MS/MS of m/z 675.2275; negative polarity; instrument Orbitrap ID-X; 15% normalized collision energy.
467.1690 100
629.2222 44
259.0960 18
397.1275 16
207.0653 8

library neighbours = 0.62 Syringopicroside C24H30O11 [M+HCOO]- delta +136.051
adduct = [M+HCOO]-
formula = C32H38O13
fragments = 629.2222 C32H37O13-, 467.1690 C26H27O8-, 259.0960 C15H15O4-
class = Prenol lipids / Terpene glycosides
smiles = OC1C(CO)OC(OC2OC=C(C(=O)OCCc3ccc(O)cc3)C(CC(=O)OCCc3ccc(O)cc3)C2=CC)C(O)C1O
